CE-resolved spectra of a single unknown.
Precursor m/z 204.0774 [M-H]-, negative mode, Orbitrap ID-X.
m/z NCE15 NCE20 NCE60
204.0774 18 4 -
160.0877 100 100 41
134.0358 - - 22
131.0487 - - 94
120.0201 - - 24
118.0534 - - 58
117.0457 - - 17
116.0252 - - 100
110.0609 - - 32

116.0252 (C6H2N3-) becomes the base peak at high energy, while 160.0877 (C9H10N3-) holds that role at low energy.
Fragments: 160.0877 C9H10N3-, 134.0358 C6H4N3O-, 131.0487 C7H5N3-, 117.0457 C7H5N2-, 116.0252 C6H2N3-
Formula: C10H11N3O2
Smiles: n1cc2c(C(=O)O)cc(C)nc2n1CC
